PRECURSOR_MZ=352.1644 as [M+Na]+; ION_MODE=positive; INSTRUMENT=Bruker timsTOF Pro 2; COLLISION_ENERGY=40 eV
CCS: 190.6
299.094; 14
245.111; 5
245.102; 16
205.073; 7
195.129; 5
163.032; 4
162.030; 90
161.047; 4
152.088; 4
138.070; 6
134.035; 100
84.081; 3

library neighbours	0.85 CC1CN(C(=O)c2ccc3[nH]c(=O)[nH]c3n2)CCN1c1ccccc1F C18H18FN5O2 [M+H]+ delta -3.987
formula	C18H23N3O3
fragments	161.047 C9H7NO2+, 138.070 C8H10O2+, 134.035 C6H4N3O+
smiles	Cc1nn(C)c(C)c1C(=O)NC(C)c1ccc2c(c1)OCCCO2
